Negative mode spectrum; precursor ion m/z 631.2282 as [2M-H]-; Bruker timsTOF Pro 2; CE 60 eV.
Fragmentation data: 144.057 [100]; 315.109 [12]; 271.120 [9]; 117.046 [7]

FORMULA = C15H16N4O4
SMILES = n1(-c2ccccc2)cnc(C(=O)N2CCOCC2CC(=O)O)n1
NAME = 2-[4-(1-phenyl-1H-1,2,4-triazole-3-carbonyl)morpholin-3-yl]acetic acid
